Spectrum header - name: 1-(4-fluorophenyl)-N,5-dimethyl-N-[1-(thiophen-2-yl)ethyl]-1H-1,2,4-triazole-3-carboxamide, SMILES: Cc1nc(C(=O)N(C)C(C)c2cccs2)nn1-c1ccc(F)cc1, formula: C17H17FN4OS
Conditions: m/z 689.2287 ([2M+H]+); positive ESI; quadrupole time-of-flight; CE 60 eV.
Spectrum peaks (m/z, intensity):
BEGIN PEAKS
111.0271 (27),
204.0605 (12),
235.0946 (14),
235.0990 (100) "C11H12FN4O+"
END PEAKS
